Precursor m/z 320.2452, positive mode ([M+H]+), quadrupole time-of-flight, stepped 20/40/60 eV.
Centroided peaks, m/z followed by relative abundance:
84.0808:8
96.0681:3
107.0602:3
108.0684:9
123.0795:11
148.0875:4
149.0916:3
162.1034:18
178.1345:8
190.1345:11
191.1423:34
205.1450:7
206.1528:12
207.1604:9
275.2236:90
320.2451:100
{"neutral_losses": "CH3NO (formamide (or NH3 + CO)) to 275.2236", "formula": "C17H29N5O", "smiles": "Cc1cc(CNC(C(N)=O)C(C)(C)C)nc(N2CCCCC2)n1", "name": "3,3-dimethyl-2-({[6-methyl-2-(piperidin-1-yl)pyrimidin-4-yl]methyl}amino)butanamide"}
